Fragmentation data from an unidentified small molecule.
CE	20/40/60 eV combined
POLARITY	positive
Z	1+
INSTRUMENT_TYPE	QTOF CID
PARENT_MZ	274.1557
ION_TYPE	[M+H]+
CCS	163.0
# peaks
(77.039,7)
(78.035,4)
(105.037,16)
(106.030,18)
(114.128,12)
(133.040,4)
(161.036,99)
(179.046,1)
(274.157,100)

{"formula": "C15H19N3O2", "groups": "amide, piperidine, furan, pyrazole", "smiles": "CC1CC(C)CN(C(=O)c2cc(-c3ccco3)[nH]n2)C1"}
